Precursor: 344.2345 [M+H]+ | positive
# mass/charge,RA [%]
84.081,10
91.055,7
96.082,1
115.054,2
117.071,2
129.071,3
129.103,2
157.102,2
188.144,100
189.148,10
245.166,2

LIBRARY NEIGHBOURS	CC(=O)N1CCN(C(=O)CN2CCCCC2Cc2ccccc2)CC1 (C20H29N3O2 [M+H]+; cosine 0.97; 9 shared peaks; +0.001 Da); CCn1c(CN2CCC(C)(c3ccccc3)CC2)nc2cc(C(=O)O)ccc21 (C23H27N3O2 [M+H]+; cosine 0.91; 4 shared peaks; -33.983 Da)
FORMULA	C20H29N3O2
DIAGNOSTIC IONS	91.055 = benzyl/tropylium; 84.081 = tetrahydropyridinium (piperidine type)
RDBE	8
SMILES	O=C(CN1CCCCC1Cc1ccccc1)NCC(=O)N1CCCC1
INSTRUMENT	Bruker timsTOF Pro 2
COLLISION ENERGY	40 eV
CCS	188.2
